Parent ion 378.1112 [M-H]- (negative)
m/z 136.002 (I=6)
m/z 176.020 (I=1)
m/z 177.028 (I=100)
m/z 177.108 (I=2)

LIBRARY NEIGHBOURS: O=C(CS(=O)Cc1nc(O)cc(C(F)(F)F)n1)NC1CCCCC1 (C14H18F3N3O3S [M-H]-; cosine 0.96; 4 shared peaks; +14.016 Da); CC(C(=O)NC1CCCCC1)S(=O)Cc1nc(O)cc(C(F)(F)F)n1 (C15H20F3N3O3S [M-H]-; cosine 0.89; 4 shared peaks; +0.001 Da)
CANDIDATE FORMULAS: C11H24Cl2FN5O4 (-1.2 ppm), C15H20F3N3O3S (+1.9 ppm), C16H13F4N7 (+4.3 ppm), C20H17N3O5 (+4.4 ppm), C12H27ClFN3O3S2 (+4.8 ppm); 123 CHNOPSFCl formulas within 10 ppm
FORMULA: C15H20F3N3O3S
FRAGMENTS: 177.028 C6H4F3N2O-
SMILES: CN(C(=O)CS(=O)Cc1nc(O)cc(C(F)(F)F)n1)C1CCCCC1
NAME: N-cyclohexyl-2-{[4-hydroxy-6-(trifluoromethyl)pyrimidin-2-yl]methanesulfinyl}-N-methylacetamide
INSTRUMENT: Bruker timsTOF Pro 2
COLLISION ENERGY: 20/40/60 eV combined
CCS: 179.4
